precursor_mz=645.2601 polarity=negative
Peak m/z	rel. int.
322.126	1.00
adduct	[2M-H]-
formula	C17H19F2NO3
instrument	Bruker timsTOF Pro 2
collision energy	20 eV
ccs	252.6
